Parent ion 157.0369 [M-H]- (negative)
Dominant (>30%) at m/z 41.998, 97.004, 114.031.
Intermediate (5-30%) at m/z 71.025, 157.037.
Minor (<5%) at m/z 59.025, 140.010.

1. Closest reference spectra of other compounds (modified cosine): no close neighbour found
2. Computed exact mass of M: 158.0440
3. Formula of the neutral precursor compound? C4H6N4O3
4. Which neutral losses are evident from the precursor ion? H3N (ammonia) to 140.010, CHNO (isocyanic acid) to 114.031
5. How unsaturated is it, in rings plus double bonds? 4
6. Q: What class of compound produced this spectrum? Organoheterocyclic compounds > Azoles > Imidazoles
7. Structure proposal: NC(=O)NC1NC(=O)NC1=O
8. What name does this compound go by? allantoin
9. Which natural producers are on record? Aristolochia mollissima, Aristolochia kaempferi, Solanum lycopersicum, Rhinacanthus nasutus, among others
10. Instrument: Orbitrap ID-X
11. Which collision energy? NCE 20%
